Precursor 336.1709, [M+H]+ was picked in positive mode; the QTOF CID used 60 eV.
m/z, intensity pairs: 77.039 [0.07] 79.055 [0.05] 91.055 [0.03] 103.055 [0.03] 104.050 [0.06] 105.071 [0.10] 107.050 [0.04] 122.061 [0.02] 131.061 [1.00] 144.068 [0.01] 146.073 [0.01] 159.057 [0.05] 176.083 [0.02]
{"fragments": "131.061 C8H7N2+, 105.071 C8H9+, 104.050 C7H6N+, 79.055 C6H7+, 77.039 C6H5+", "formula": "C20H21N3O2", "smiles": "O=C(Cc1c[nH]c2ncccc12)NCc1ccccc1OC1CCC1"}
